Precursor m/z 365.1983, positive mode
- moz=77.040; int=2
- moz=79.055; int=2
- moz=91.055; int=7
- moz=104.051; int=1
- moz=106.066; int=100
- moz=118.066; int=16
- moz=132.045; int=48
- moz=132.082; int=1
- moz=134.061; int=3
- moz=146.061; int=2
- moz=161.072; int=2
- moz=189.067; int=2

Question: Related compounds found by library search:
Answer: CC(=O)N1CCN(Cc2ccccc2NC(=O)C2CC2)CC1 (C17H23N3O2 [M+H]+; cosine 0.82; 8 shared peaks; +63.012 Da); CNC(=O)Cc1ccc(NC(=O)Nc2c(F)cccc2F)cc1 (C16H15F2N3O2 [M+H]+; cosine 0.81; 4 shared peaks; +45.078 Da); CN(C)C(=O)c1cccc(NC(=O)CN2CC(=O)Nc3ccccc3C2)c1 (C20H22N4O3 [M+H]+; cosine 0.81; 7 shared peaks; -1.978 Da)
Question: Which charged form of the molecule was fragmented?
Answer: [M+H]+
Question: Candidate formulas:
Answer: C21H24N4O2 (+3.0 ppm), C16H30FN2O4P (-4.7 ppm), C11H28N10S2 (-8.1 ppm); 46 CHNOPSFCl formulas within 10 ppm
Question: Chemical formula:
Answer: C21H24N4O2
Question: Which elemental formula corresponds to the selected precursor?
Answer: C21H25N4O2+
Question: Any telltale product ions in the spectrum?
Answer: 91.055 = benzyl/tropylium, 77.040 = phenyl
Question: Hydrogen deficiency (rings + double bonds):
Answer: 12
Question: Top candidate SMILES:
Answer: O=C(CNC(=O)NC1CC1)Nc1ccccc1CN1CCc2ccccc21
Question: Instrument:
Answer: Bruker timsTOF Pro 2
Question: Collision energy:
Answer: 60 eV
Question: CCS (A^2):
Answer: 187.1
